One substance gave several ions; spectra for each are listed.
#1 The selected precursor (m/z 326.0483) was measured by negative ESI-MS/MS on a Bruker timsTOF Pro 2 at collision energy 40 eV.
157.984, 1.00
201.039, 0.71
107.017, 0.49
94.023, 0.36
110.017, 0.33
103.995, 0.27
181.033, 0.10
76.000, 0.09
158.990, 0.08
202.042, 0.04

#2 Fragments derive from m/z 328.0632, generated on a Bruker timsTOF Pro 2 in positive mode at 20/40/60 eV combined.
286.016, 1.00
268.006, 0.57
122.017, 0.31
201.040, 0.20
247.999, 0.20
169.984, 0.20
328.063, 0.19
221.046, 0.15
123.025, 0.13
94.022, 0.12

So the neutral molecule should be 327.0556 from 326.0483 as [M-H]-, 327.0559 from 328.0632 as [M+H]+.
Question: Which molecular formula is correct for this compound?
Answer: C12H13F4NO3S
Question: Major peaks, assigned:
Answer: from the [M-H]- precursor, 201.039 C9H10FO2S-, 157.984 C6H3FO2S-, 107.017 C3H7O2S-, 103.995 C3F2NO-, 94.023 C6H3F-
Question: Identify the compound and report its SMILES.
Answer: CC(C)S(=O)(=O)c1ccc(F)c(C(=O)NCC(F)(F)F)c1
